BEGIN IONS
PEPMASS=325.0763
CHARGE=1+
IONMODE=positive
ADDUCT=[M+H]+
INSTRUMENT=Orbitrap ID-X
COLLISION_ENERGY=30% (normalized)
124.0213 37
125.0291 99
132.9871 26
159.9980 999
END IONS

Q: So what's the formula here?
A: C15H17ClN2O2S
Q: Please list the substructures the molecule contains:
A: methoxy, urea, benzene ring, thiophene, aryl chloride
Q: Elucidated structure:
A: COC(CNC(=O)Nc1ccccc1C)c1ccc(Cl)s1
